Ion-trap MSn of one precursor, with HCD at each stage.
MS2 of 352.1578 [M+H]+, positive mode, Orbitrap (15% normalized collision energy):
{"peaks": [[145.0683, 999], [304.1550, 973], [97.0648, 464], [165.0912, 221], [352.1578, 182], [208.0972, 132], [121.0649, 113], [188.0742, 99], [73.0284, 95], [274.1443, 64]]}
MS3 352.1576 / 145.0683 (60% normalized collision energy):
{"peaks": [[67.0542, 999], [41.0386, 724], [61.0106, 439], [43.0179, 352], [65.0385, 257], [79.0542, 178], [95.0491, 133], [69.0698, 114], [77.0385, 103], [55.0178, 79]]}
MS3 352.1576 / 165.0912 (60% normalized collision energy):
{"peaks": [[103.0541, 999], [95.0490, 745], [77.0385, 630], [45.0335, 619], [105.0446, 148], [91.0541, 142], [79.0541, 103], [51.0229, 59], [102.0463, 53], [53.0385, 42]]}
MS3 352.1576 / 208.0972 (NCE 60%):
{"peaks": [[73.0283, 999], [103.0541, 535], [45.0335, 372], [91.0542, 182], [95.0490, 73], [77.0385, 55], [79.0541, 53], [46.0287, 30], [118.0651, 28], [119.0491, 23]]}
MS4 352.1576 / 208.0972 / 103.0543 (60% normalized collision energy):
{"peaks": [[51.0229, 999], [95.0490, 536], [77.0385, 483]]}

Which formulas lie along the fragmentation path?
C18H26NO4S+, minus C11H13NO3 gives C7H13OS+
C18H26NO4S+, minus C8H13NO2S gives C10H13O2+
C18H26NO4S+, minus C7H12OS gives C11H14NO3+, minus C3H7NO3 gives C8H7+
Molecular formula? C18H25NO4S. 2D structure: CSC1(CNC(=O)C2OCCOC2c2ccccc2)CCOCC1.
